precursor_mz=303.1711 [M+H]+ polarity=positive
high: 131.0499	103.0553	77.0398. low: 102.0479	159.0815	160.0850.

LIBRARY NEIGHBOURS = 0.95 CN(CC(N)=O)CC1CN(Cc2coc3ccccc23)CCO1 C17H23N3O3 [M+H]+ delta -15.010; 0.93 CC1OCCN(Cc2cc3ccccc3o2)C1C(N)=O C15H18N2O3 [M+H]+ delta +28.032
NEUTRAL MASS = 302.1630
CANDIDATE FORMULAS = C17H22N2O3 (+2.6 ppm), C14H26ClF3O (+4.6 ppm), C11H23N6O2P (+6.0 ppm), C12H22F4N2O2 (+6.9 ppm); 21 CHNOPSFCl formulas within 10 ppm
FORMULA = C17H22N2O3
FRAGMENTS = 131.0499 C9H7O+; 103.0553 C8H7+; 102.0479 C8H6+; 77.0398 C6H5+
DIAGNOSTIC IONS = 77.0398 = phenyl
GROUPS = amide, benzene ring, morpholine
SMILES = CNC(=O)C1CN(C(=O)c2ccc(C3CCC3)cc2)CCO1
INSTRUMENT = Bruker timsTOF Pro 2
COLLISION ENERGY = 60 eV
